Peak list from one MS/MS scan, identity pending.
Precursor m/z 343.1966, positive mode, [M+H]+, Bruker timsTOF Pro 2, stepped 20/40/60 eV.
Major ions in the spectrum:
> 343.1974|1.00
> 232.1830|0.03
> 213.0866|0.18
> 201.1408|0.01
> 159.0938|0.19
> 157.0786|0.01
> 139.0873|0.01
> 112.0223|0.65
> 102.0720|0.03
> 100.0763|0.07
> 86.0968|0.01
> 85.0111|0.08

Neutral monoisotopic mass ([M+H]+): 343.1966 - 1.0073 = 342.1893 Da
36 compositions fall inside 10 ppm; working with C16H27FN4OS (+1.1 ppm; RDBE 5).
Top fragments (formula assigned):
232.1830 C11H23FN3O+, loss of C5H5NS
213.0866 C10H14FN2S+, loss of C6H14N2O
159.0938 C7H12FN2O+, loss of C9H16N2S
100.0763 C5H10NO+, loss of C11H18FN3S
Record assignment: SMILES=Cc1ncsc1CN1CC(F)CC1CN(C)C(=O)N(C)C(C)C; formula=C16H27FN4OS
